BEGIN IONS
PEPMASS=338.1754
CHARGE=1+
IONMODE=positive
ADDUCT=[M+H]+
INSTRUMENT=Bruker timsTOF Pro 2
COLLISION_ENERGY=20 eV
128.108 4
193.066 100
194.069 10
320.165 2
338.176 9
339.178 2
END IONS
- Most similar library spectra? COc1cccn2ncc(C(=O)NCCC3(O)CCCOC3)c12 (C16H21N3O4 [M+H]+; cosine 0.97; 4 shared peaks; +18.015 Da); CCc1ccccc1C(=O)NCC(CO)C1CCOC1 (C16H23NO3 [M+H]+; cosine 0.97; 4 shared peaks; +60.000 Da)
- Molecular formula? C21H23NO3
- Index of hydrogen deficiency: 11
- Structure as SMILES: O=C(NC(CO)C1CCOCC1)c1ccc2c(c1)Cc1ccccc1-2
